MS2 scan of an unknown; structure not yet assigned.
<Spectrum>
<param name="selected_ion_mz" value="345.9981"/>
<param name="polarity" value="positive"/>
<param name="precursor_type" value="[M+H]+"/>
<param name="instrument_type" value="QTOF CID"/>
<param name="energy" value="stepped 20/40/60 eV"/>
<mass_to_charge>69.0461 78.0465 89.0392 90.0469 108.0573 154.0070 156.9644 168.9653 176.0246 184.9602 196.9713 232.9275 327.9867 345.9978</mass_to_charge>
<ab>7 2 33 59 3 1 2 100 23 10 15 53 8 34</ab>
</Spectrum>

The [M+H]+ assignment implies a neutral mass of 345.9981 - 1.0073 = 344.9908 Da.
The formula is C10H12BrN5O2S (+3.8 ppm, RDBE 7).
MS2 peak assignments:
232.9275 C7H6BrO2S+, loss of C3H7N5
176.0246 C3H6N5O2S+, loss of C7H7Br
168.9653 C7H6Br+, loss of C3H7N5O2S
90.0469 C7H6+, loss of C3H7BrN5O2S
89.0392 C7H5+, loss of C3H8BrN5O2S
Everything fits Cc1ccc(S(=O)(=O)NCc2nnn(C)n2)c(Br)c1, a C10H12BrN5O2S molecule.
